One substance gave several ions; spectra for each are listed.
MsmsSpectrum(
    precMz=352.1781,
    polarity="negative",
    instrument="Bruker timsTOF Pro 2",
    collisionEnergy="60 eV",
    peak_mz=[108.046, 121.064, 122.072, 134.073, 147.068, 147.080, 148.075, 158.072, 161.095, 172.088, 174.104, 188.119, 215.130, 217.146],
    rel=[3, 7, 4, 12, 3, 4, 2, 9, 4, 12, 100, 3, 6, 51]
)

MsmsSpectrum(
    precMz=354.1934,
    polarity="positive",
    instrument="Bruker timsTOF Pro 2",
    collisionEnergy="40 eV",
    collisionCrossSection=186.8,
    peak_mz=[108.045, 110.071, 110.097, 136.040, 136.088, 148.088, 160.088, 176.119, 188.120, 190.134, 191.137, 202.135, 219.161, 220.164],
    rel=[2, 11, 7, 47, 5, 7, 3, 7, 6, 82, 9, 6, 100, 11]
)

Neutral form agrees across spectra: 353.1854 from 352.1781 as [M-H]-; 353.1861 from 354.1934 as [M+H]+.
Which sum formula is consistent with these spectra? C19H23N5O2
What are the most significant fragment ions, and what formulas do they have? from the [M+H]+ precursor, 219.161 C12H19N4+; 190.134 C11H16N3+; 148.088 C8H10N3+; 136.040 C7H6NO2+; 110.071 C5H8N3+
SMILES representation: C1C(c2nc(C3CC3)n[nH]2)C(C2CC2)CN1C(=O)c1cncc(C)c1O
